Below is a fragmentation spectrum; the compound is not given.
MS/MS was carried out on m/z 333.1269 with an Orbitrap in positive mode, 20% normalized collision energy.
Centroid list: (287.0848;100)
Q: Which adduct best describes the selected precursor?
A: [M+H]+
Q: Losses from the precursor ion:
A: C2H6O (ethanol) to 287.0848
Q: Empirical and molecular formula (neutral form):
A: C17H20N2O3S
Q: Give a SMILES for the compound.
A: CCOC(=O)c1c(-c2ccc(OC)cc2)csc1N=CN(C)C
Q: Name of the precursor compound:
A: ethyl 2-{[(dimethylamino)methylene]amino}-4-(4-methoxyphenyl)-3-thiophenecarboxylate
